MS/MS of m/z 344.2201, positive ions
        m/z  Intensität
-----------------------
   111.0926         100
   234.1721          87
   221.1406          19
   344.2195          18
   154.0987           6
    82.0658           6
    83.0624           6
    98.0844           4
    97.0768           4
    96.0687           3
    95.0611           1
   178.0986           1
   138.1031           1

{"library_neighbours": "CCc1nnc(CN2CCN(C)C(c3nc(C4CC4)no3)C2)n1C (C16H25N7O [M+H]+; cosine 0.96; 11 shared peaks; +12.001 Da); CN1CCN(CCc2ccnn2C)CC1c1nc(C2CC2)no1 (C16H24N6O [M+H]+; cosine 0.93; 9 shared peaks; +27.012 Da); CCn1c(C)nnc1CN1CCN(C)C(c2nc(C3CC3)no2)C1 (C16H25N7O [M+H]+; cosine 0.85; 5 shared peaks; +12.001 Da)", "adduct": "[M+H]+", "neutral_mass": "343.2121", "formula": "C17H25N7O", "fragments": "234.1721 C12H20N5+; 221.1406 C11H17N4O+; 111.0926 C6H11N2+", "groups": "tertiary amine, piperazine", "smiles": "o1nc(C2CC2)nc1C1CN(Cc2nnc(C)n2C2CC2)CCN1C", "instrument": "Bruker timsTOF Pro 2", "collision_energy": "stepped 20/40/60 eV", "ccs": "182.7"}
